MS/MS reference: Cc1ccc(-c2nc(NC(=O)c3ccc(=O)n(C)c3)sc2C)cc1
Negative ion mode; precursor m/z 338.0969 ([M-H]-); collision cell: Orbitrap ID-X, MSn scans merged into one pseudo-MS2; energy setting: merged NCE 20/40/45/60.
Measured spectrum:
picco 41.9981: 27 "CNO-"
picco 107.0374: 2 "C6H5NO-"
picco 108.0451: 4 "C6H6NO-"
picco 132.0325: 4 "C7H4N2O-"
picco 133.0402: 11 "C7H5N2O-"
picco 176.0457: 100
picco 280.1081: 17
picco 288.0769: 4
picco 289.0847: 4
picco 338.0960: 89 "C18H16N3O2S-"
